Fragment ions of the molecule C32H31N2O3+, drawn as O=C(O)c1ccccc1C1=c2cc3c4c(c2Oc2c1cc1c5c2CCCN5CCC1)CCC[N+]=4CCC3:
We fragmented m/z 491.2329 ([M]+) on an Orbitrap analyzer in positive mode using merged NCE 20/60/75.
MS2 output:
(98.060,2)  (391.182,4)[C27H23N2O+]  (419.214,6)[C29H27N2O+]  (435.172,4)[C28H23N2O3+]  (447.244,3)[C31H31N2O+]  (462.196,3)[C30H26N2O3+]  (463.203,29)[C30H27N2O3+]  (475.203,2)[C31H27N2O3+]  (491.233,100)[C32H31N2O3+]
